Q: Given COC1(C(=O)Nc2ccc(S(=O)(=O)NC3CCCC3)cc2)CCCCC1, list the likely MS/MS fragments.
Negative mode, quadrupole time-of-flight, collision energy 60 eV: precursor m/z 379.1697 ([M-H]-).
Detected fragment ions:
abundant, >30%:
118.0298 199.1002 231.1265
less abundant, 5-30%:
91.0427 92.0505 107.0376 134.0250 181.9913
low abundance, <5%:
155.0051 170.0605 171.0681 172.0762 198.0928 215.0942 347.1423
